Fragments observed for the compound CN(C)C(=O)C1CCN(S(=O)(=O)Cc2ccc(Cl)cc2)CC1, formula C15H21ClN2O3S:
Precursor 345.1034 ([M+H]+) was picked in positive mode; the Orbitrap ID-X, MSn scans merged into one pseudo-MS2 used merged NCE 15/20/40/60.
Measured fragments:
above 30% of base peak: 112.021,125.015,185.074
5-30%: 52.031,78.034,79.042,82.065,89.038,96.044,203.085,281.142,345.103
